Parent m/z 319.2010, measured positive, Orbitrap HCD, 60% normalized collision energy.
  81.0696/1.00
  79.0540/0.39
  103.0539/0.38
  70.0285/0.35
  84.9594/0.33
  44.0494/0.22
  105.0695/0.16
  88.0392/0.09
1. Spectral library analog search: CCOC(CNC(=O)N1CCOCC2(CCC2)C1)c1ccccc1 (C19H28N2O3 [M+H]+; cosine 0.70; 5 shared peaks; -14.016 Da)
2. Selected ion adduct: [M+H]+
3. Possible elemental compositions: C16H28F2N2S (-1.3 ppm), C18H26N2O3 (-1.9 ppm), C11H23FN8O2 (+2.9 ppm), C18H29ClF2 (+3.6 ppm), C11H26N8OS (-4.1 ppm); 9 CHNOPSFCl formulas within 5 ppm
4. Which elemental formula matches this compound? C18H26N2O3
5. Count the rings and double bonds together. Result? 7
6. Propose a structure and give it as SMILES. COCC(NC(=O)N1CCOCC2(CCC2)C1)c1ccccc1
